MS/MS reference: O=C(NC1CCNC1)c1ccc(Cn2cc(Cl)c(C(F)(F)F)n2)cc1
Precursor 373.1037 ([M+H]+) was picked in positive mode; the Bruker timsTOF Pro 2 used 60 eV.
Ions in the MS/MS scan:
Major, over 30% | 89.039, 189.022 [C10H6ClN2+]
Moderate, 5 to 30% | 77.039, 105.034 [C7H5O+], 118.042, 122.021, 154.053, 155.060 [C10H7N2+], 180.978 [C5HClF3N2+], 203.042, 204.049, 223.048 [C11H6F3N2+], 224.052, 239.019 [C11H6ClF2N2+], 251.043 [C12H6F3N2O+], 259.025 [C11H7ClF3N2+], 287.020 [C12H7ClF3N2O+]
Minor, up to 5% | 70.066 [C4H8N+], 162.011, 176.031
